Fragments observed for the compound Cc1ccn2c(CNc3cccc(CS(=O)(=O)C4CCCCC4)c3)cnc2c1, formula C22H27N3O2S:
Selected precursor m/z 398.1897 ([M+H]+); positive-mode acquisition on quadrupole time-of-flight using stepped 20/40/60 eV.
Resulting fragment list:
```
133.0763 (177)
144.0693 (59)
145.0764 (712)
146.0840 (635)
250.1344 (71)
251.1423 (815)
398.1908 (1000)
```
Collision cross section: 190.3
